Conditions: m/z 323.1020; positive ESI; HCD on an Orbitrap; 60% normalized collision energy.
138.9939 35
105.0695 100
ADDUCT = [M+Na]+
CANDIDATE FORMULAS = C14H21O5P (+0.4 ppm), C10H18F2N2O6 (-1.7 ppm), C14H13FN6O (-2.4 ppm); 23 CHNOPSFCl formulas within 5 ppm
FORMULA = C14H21O5P
FRAGMENTS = 105.0695 C8H9+
SMILES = c1cc(CP(=O)(OCC)OCC)ccc1C(=O)OCC
